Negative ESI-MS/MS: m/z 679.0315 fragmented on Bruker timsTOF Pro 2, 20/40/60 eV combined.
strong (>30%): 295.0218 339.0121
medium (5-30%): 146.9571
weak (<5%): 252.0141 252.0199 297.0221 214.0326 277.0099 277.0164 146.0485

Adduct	[2M-H]-
Formula	C13H12N2O5S2
Fragments	295.0218 C12H11N2O3S2-, 146.9571 C4H3O2S2-
Smiles	Cc1cccc(C(N)=O)c1NS(=O)(=O)c1csc(C(=O)O)c1
